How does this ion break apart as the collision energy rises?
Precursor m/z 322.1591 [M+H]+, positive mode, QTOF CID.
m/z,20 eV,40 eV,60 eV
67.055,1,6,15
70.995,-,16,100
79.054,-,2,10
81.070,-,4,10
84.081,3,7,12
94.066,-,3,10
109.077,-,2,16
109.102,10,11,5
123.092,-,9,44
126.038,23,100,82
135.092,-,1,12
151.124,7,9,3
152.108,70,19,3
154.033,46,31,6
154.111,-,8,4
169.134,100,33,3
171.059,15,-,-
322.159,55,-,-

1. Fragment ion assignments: 169.134 C9H17N2O+, 135.092 C8H11N2+, 126.038 C6H8NS+, 123.092 C7H11N2+, 109.102 C8H13+, 109.077 C6H9N2+, 67.055 C5H7+
2. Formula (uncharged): C16H23N3O2S
3. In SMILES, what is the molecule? C1COC(C(C)(C)C)C1c1noc(Cc2csc(CC)n2)n1
